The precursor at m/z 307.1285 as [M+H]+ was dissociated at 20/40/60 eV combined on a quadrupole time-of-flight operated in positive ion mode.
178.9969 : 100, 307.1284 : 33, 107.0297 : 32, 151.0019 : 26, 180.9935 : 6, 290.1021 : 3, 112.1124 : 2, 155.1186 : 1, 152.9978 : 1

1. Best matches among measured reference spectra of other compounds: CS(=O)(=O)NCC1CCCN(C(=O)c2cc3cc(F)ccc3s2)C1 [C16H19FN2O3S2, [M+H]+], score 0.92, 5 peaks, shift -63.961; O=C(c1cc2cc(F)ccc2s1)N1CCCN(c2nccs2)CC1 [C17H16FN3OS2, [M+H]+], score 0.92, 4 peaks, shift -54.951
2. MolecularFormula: C16H19FN2OS
3. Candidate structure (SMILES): NCCC1CCN(C(=O)c2cc3ccc(F)cc3s2)CC1
